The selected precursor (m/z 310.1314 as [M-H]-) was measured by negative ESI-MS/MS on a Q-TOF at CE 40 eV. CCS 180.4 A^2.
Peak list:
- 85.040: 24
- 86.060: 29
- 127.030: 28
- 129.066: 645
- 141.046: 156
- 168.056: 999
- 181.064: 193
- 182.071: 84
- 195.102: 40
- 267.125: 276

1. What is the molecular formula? C16H17N5O2
2. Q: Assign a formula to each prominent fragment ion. 267.125 C15H15N4O-, 182.071 C11H8N3-, 168.056 C10H6N3-, 141.046 C9H5N2-, 129.066 C5H9N2O2-
3. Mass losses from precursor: CHNO (isocyanic acid) to 267.125
4. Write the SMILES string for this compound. N#Cc1cccc(-c2c[nH]c(CNC(=O)N3CCOCC3)n2)c1
